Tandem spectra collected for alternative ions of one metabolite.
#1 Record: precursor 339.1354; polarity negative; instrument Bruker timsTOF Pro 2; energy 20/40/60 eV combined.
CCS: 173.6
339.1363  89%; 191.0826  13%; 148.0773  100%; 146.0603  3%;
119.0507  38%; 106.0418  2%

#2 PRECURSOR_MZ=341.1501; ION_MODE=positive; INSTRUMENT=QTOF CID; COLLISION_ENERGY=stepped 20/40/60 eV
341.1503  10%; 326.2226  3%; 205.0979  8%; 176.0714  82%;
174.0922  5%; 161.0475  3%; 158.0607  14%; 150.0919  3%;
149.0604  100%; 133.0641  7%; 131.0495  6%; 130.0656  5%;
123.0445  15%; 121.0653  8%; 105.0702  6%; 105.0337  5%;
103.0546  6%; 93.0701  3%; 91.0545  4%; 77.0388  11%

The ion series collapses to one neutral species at 340.1427 from 339.1354 as [M-H]-, 340.1428 from 341.1501 as [M+H]+.
{"formula": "C19H20N2O4", "fragments": "from the [M-H]- precursor, 191.0826 C10H11N2O2-, 148.0773 C9H10NO-, 119.0507 C8H7O-", "name": "N-[(2,3-dihydro-1,4-benzodioxin-6-yl)methyl]-7-hydroxy-1,2,3,4-tetrahydroisoquinoline-2-carboxamide", "smiles": "O=C(NCc1ccc2c(c1)OCCO2)N1CCc2ccc(O)cc2C1"}
